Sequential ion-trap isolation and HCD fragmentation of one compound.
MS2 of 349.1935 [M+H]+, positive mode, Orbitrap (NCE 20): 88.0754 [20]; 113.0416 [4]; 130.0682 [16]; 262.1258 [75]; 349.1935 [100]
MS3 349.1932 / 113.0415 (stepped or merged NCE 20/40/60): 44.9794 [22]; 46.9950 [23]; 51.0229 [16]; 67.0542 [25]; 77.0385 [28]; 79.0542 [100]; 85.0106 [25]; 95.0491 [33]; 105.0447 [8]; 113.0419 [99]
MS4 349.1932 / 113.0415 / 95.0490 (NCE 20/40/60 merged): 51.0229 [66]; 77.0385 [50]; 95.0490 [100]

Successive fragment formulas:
C19H29N2O2S+, minus C13H20N2O2 gives C6H9S+
State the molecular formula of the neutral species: C19H28N2O2S. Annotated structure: Cc1cccc(CC(=O)NCC2(N3CCOCC3)CCSCC2)c1.
